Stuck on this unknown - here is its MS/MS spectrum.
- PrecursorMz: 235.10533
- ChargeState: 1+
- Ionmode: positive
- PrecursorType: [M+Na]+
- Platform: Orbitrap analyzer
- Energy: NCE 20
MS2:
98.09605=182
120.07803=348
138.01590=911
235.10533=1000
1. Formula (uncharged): C10H16N2O3
2. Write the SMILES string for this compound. CC(NC(=O)N1CC2CCC1C2)C(=O)O
